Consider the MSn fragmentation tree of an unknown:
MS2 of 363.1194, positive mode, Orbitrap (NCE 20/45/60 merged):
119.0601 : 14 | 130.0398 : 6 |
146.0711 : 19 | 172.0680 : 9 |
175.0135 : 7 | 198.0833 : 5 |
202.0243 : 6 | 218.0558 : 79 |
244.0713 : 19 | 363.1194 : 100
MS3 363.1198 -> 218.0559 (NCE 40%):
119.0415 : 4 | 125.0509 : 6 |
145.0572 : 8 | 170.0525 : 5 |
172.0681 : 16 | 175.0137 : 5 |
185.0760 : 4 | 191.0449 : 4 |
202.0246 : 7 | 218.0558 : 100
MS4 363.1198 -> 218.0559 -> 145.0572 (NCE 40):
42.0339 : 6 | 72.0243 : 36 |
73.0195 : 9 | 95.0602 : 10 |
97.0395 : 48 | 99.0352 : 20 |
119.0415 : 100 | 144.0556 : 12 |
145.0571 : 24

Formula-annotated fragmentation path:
C16H17F2N6S+ -(C8H7N3)-> C8H10F2N3S+
ADDUCT	[M+H]+
FORMULA	C16H16F2N6S
NAME	5-{4-[6-(difluoromethyl)-2-(methylsulfanyl)pyrimidin-4-yl]piperazin-1-yl}pyridine-2-carbonitrile
SMILES	CSc1nc(C(F)F)cc(N2CCN(c3ccc(C#N)nc3)CC2)n1
